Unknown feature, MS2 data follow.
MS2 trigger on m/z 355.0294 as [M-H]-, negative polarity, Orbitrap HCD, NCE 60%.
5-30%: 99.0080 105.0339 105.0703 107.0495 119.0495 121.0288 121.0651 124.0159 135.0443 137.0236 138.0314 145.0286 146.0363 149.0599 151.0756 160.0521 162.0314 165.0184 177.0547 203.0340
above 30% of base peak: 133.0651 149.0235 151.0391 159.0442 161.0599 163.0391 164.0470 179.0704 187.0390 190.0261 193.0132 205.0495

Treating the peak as [M-H]- leaves a neutral of 355.0294 + 1.0073 = 356.0367 Da.
The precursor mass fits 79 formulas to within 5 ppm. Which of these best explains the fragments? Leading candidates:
C15H13FO7S +0.2 ppm, 100%
C13H15F3O4S2 +0.8 ppm, 95%
C11H18ClN2O5PS +1.2 ppm, 95%
C10H14ClFN4O5S +2.6 ppm, 100%
C14H12O11 -3.6 ppm, 100%
Parsimony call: C14H12O11 (-3.6 ppm, RDBE 9) beats C15H13FO7S, which covers the fragments equally but needs more heteroatom kinds.
The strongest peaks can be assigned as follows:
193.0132 C9H5O5-, loss of C5H6O6
190.0261 C10H6O4-, loss of C4H5O7
165.0184 C8H5O4-, loss of C6H6O7
164.0470 C9H8O3-, loss of C5H3O8
163.0391 C9H7O3-, loss of C5H4O8
162.0314 C9H6O3-, loss of C5H5O8
151.0391 C8H7O3-, loss of C6H4O8
149.0235 C8H5O3-, loss of C6H6O8
121.0288 C7H5O2-, loss of C7H6O9
Give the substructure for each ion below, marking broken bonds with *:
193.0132 *C1OC(=O)c2cc(O)c(O)c(O)c2C1*
Found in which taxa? Phyllanthus emblica, Terminalia chebula, Terminalia citrina
The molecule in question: (2R)-2-[(3S)-3-carboxy-5,6,7-trihydroxy-1-oxo-3,4-dihydro-1H-2-benzopyran-4-yl]butanedioic acid (C14H12O11), SMILES O=C(O)CC(C(=O)O)C1c2c(cc(O)c(O)c2O)C(=O)OC1C(=O)O.
Why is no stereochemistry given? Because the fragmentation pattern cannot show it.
